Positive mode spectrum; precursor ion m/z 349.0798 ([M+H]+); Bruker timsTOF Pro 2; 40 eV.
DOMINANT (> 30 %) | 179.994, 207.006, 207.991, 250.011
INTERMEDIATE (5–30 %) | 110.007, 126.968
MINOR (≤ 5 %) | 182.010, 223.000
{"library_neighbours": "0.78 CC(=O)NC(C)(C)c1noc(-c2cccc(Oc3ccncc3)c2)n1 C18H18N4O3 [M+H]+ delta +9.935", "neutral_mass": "348.0715", "formula": "C15H16N4O2S2", "precursor_ion": "C15H17N4O2S2+", "fragments": "250.011 C10H8N3OS2+, 182.010 C8H8NS2+, 179.994 C8H6NS2+", "rdbe": "10", "smiles": "CC(=O)NC(C)(C)c1noc(-c2sc(-c3ccsc3)nc2C)n1", "name": "N-(2-{5-[4-methyl-2-(thiophen-3-yl)-1,3-thiazol-5-yl]-1,2,4-oxadiazol-3-yl}propan-2-yl)acetamide"}
